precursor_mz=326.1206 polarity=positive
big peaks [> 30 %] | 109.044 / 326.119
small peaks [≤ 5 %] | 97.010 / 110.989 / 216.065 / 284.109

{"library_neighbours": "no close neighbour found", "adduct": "[M+H]+", "formula": "C19H19NO2S", "smiles": "O=S(=O)(c1cccc(-c2ccccc2)c1)N1C2C=CCC1CC2", "instrument": "Orbitrap ID-X", "collision_energy": "20% (normalized)"}
